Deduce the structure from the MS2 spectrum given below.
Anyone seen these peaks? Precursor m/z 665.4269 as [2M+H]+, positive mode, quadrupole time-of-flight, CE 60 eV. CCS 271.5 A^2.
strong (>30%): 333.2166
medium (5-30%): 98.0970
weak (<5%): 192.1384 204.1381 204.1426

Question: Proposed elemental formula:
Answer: C19H28N2O3
Question: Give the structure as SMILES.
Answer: CN1CCC(Oc2ccc(CNC(=O)CC3CCCO3)cc2)CC1
